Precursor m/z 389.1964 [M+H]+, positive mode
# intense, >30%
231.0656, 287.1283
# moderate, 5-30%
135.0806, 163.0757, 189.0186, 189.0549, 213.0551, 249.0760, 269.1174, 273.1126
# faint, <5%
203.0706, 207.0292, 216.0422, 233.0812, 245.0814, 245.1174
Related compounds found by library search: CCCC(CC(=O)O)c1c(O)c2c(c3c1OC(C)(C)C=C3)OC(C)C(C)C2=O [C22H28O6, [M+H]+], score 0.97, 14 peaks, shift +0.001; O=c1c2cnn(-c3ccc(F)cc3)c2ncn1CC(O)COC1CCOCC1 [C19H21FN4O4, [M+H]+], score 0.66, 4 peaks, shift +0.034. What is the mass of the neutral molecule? 388.1886. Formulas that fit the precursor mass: C20H28ClF3N2 (-0.5 ppm), C13H22F2N10O2 (-1.0 ppm), C22H28O6 (+1.4 ppm), C15H25F5N4O2 (-1.7 ppm); 45 CHNOPSFCl formulas within 5 ppm. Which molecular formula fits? C22H28O6. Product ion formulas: 287.1283 C17H19O4+; 273.1126 C16H17O4+; 249.0760 C13H13O5+; 231.0656 C13H11O4+; 213.0551 C13H9O3+. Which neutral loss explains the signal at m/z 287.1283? C5H10O2. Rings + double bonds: 9. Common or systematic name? Isoapetalic acid. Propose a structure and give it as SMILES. CCCC(CC(=O)O)c1c2c(c(O)c3c1OC(C)C(C)C3=O)C=CC(C)(C)O2. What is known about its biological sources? Calophyllum pinetorum, Calophyllum blancoi and others. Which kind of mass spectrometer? Orbitrap ID-X. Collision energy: NCE 60.
